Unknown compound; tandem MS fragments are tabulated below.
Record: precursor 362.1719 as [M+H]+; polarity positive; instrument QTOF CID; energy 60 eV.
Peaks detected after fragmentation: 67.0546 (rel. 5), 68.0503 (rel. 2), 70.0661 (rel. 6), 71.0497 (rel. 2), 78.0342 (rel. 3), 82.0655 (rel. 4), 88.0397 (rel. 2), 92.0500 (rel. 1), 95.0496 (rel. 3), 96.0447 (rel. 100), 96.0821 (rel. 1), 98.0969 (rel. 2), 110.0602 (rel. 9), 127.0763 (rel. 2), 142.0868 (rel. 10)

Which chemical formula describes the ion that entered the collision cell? C18H24N3O5+. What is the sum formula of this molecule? C18H23N3O5. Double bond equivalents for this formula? 9. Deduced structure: O(c1ccncc1)C1CCN(C(=O)C(=O)N2CCC(C(=O)OC)CC2)C1.
